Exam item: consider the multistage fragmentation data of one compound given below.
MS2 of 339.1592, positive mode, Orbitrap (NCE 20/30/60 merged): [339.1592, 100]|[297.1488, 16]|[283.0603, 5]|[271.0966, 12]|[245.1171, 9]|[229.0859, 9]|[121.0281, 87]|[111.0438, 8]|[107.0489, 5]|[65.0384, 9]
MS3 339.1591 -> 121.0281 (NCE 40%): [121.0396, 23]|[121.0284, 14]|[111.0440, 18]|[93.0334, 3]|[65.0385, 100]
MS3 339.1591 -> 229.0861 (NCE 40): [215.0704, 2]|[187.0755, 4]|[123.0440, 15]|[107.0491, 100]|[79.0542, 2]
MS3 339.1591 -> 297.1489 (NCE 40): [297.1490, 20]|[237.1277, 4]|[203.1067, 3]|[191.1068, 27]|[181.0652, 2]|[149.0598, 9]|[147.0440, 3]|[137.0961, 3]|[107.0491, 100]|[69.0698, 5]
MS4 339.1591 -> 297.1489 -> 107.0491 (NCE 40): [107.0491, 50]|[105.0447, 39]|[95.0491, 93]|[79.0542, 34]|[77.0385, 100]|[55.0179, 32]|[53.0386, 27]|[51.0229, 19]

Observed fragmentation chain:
C21H23O4+ -(C14H18O2)-> C7H5O2+
C21H23O4+ -(C7H10O)-> C14H13O3+
C21H23O4+ -(C2H2O)-> C19H21O3+ -(C12H14O2)-> C7H7O+
Which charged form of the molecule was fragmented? [M+H]+
Empirical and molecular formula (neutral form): C21H22O4
Output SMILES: c1(O)cc(O)c(C=CC(=O)c2ccc(OC)cc2)cc1C(C)(C)C=C
